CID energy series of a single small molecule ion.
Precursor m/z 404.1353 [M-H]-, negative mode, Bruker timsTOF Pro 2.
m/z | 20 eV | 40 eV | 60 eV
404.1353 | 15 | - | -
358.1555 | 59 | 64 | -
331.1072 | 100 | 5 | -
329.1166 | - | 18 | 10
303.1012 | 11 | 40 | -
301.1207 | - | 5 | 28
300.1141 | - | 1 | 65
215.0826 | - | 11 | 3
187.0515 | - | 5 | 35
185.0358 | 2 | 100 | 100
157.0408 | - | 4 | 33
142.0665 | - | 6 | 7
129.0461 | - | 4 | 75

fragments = 215.0826 C12H11N2O2-, 187.0515 C10H7N2O2-, 185.0358 C10H5N2O2-, 157.0408 C9H5N2O-, 129.0461 C8H5N2-
formula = C21H19N5O4
smiles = CCn1nnc2cc(C(=O)Nc3ccc(OCC(=O)OC)c4ncccc34)ccc21
